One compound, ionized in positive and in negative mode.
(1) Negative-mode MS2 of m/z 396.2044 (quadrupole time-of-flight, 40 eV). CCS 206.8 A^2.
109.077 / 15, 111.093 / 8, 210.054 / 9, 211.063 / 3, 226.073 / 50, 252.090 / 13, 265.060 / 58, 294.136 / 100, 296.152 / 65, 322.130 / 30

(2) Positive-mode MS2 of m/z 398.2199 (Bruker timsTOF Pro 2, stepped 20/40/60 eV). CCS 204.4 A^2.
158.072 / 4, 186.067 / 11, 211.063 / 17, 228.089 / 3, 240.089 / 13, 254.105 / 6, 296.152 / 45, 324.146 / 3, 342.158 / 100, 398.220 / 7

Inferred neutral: 397.2117 from 396.2044 as [M-H]-; 397.2126 from 398.2199 as [M+H]+
{"formula": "C21H27N5O3", "fragments": "from the [M-H]- precursor, 322.130 C17H16N5O2-, 296.152 C16H18N5O-, 294.136 C16H16N5O-, 252.090 C13H10N5O-, 226.073 C11H8N5O-", "smiles": "CC(C)CC(Nc1nc2c(cnn2-c2ccccc2)c(=O)[nH]1)C(=O)OC(C)(C)C"}
